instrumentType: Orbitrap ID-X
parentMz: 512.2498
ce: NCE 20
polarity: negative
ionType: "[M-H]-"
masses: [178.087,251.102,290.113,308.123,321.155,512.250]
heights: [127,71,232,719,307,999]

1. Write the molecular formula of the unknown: C26H35N5O6
2. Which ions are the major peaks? 178.087 C10H12NO2-
3. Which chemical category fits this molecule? Organic acids and derivatives > Carboxylic acids and derivatives > Amino acids, peptides, and analogues
4. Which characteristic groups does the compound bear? amide; phenol; alcohol; primary amine; benzene ring
5. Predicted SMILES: CC(NC(=O)C(N)Cc1ccc(O)cc1)C(=O)NCC(=O)N(C)C(Cc1ccccc1)C(=O)NCCO
6. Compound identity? DAMGO
